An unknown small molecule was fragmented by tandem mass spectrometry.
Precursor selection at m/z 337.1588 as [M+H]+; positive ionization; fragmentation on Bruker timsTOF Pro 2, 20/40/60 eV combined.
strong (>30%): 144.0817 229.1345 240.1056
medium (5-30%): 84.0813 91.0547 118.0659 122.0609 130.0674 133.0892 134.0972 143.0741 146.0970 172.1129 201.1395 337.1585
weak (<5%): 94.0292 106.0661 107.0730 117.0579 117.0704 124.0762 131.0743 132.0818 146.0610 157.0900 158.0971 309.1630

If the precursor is [M+H]+, then M = 337.1588 - 1.0073 = 336.1515 Da.
Entry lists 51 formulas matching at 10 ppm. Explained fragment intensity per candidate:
C15H18F2N6O +1.5 ppm, 100%
C17H24N2O3S +2.3 ppm, 100%
C13H23F2N4O2P -3.4 ppm, 100%
C10H21FN8O2S +6.8 ppm, 100%
C17H24N2O3S and C15H18F2N6O explain the fragments about equally well. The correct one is C17H24N2O3S (+2.3 ppm, RDBE 7).
Fragment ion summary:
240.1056 C12H18NO2S+, loss of C5H7NO
229.1345 C14H17N2O+, loss of C3H8O2S
201.1395 C13H17N2+, loss of C4H8O3S
172.1129 C12H14N+, loss of C5H11NO3S
146.0970 C10H12N+, loss of C7H13NO3S
144.0817 C10H10N+, loss of C7H15NO3S
134.0972 C9H12N+, loss of C8H13NO3S
122.0609 C7H8NO+, loss of C10H17NO2S
84.0813 C5H10N+, loss of C12H15NO3S
The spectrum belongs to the C17H24N2O3S compound CC(C)S(=O)(=O)Cc1cccc(NC2CCN(C3CC3)C2=O)c1.
